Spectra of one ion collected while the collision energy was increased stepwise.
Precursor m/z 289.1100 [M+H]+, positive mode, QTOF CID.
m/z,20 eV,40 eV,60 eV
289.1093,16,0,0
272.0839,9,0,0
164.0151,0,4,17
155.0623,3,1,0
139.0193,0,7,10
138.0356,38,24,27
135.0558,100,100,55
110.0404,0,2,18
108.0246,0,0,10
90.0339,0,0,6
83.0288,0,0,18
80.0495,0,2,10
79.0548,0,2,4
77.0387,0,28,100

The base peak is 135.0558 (C7H7N2O+) when the collision energy is low and 77.0387 (C6H5+) when it is high.
What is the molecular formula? C14H13FN4O2
Best-matching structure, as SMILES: NC(=O)c1ccc(NC(=O)c2cc(C3CC3)[nH]n2)cc1F
